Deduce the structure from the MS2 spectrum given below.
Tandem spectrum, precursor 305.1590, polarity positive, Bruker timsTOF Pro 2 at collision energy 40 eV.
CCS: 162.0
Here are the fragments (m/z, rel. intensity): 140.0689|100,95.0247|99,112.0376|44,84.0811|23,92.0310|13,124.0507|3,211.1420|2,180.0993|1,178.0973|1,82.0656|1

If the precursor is [M+H]+, then M = 305.1590 - 1.0073 = 304.1517 Da.
At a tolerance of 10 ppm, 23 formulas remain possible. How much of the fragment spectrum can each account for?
C13H19F3N4O +2.1 ppm, 100%
C9H21N8O2P -2.6 ppm, 100%
C15H20N4O3 -6.0 ppm, 100%
C10H20N6O5 +7.3 ppm, 100%
C12H21FN4O4 -9.7 ppm, 100%
C15H20N4O3 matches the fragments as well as C13H19F3N4O; still, the formula is C13H19F3N4O (+2.1 ppm, RDBE 5).
Annotated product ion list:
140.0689 C5H9F3N+, loss of C8H11N3O
112.0376 C3H5F3N+, loss of C10H15N3O
95.0247 C4H3N2O+, loss of C9H17F3N2
92.0310 C3H4F2N+, loss of C10H16FN3O
84.0811 C5H10N+, loss of C8H10F3N3O
Pieces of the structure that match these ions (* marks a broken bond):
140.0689 *CN(CC)CC(F)(F)F
95.0247 *C(=O)c1cc[nH]n1
84.0811 *CC1CCN(*)C1
Identified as CCN(CC1CCN(C(=O)c2cc[nH]n2)C1)CC(F)(F)F (molecular formula C13H19F3N4O).
